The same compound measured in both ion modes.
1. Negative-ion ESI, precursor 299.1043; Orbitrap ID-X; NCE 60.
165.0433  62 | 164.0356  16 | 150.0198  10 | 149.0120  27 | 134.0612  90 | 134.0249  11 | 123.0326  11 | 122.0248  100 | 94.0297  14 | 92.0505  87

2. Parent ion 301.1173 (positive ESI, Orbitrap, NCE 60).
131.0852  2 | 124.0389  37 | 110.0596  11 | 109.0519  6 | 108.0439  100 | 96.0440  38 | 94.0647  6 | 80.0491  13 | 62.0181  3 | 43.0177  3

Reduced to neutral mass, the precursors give 300.1116 from 299.1043 as [M-H]-; 300.1100 from 301.1173 as [M+H]+.
Elemental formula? C16H16N2O4
Peak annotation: from the [M-H]- precursor, 165.0433 C8H7NO3-; 149.0120 C7H3NO3-; 134.0612 C8H8NO-; 122.0248 C6H4NO2-; 92.0505 C6H6N-
Structure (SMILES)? CC(=O)Nc1ccc(Oc2ccc(NC(C)=O)cc2O)cc1
